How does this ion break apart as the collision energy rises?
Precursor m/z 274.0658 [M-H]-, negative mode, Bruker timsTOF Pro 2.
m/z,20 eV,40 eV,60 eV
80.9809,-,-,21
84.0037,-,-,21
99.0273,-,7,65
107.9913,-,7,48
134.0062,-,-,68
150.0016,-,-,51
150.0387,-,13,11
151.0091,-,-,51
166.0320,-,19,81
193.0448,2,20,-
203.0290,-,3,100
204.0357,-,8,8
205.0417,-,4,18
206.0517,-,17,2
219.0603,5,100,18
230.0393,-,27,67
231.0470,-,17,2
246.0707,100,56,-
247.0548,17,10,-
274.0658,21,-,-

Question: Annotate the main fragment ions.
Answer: 246.0707 C12H12N3OS-, 230.0393 C11H8N3OS-, 206.0517 C10H10N2OS-, 193.0448 C9H9N2OS-, 150.0016 C7H4NOS-
Question: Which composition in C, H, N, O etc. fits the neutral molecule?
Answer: C13H13N3O2S
Question: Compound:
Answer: 2-[(1,2-oxazol-4-yl)methyl]-5-(propan-2-yl)-3H,4H-thieno[2,3-d]pyrimidin-4-one
Question: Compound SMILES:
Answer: CC(C)c1csc2nc(Cc3cnoc3)[nH]c(=O)c12
